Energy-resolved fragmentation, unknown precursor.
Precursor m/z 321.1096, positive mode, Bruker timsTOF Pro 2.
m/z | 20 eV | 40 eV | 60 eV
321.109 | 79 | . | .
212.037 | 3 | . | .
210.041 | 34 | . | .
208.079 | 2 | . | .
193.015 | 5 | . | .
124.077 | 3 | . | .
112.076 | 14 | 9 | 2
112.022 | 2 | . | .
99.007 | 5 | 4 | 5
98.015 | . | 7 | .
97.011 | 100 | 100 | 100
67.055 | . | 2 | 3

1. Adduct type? [M+H]+
2. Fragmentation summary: 210.041 C10H12NS2+, 112.076 C6H10NO+, 97.011 C5H5S+
3. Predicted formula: C16H20N2OS2
4. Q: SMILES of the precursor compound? NC1CCC(C(=O)N(Cc2cccs2)Cc2cccs2)C1
5. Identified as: 3-amino-N,N-bis[(thiophen-2-yl)methyl]cyclopentane-1-carboxamide
